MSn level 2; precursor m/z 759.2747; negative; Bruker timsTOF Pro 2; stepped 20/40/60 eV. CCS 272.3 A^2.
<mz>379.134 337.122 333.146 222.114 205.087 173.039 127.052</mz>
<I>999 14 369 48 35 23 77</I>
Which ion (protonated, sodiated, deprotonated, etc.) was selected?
[2M-H]-
Which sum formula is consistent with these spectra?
C18H24N2O5S
Give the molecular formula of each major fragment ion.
222.114 C12H16NO3-, 205.087 C12H13O3-, 127.052 C5H7N2O2-
Predicted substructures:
carboxylic acid, amide, thioether, benzene ring
Predicted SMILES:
CCOc1ccc(CC(CNC(=O)C2CSCN2C(C)=O)C(=O)O)cc1
